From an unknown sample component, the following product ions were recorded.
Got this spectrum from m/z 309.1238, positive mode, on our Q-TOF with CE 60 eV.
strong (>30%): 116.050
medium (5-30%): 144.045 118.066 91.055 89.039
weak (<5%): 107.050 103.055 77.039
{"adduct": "[M+H]+", "formula": "C18H16N2O3", "smiles": "O=C(O)CCc1ccc(NC(=O)c2ccc3cc[nH]c3c2)cc1"}
